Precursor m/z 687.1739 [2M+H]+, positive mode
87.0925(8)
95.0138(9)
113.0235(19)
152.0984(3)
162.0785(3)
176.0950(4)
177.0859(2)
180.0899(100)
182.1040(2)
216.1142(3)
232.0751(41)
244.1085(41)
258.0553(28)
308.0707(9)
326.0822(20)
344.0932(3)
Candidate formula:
C13H17N3O6S
Exercise: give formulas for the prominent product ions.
232.0751 C8H14N3O3S+, 113.0235 C5H5O3+, 95.0138 C5H3O2+, 87.0925 C4H11N2+
Output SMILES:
O=C(O)C1(C(=O)N2CCN(S(=O)(=O)Cc3ccon3)CC2)CC1
MS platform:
Bruker timsTOF Pro 2
Collision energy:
60 eV
CCS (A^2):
231.3
